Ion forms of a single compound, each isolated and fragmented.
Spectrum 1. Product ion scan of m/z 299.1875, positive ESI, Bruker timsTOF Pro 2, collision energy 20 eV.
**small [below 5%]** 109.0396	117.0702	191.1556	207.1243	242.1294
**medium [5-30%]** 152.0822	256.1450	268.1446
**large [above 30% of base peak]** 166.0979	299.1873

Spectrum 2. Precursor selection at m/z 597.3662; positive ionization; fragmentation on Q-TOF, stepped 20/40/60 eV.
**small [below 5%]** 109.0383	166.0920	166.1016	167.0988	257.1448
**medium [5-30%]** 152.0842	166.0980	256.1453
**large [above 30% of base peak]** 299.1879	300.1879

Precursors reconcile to 298.1802 from 299.1875 as [M+H]+; 298.1795 from 597.3662 as [2M+H]+.
FORMULA	C17H22N4O
FRAGMENTS	from the [2M+H]+ precursor, 299.1879 C17H23N4O+; 256.1453 C15H18N3O+; 166.0980 C8H12N3O+; 109.0383 C5H5N2O+
SMILES	Cc1cc(C(=O)N2CCN(C)C(Cc3ccccc3)C2)n[nH]1
